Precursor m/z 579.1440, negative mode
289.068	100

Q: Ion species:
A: [2M-H]-
Q: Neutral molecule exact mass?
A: 290.0759
Q: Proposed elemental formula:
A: C11H18N2O3S2
Q: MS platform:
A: Bruker timsTOF Pro 2
Q: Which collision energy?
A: 20 eV
Q: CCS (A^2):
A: 230.8
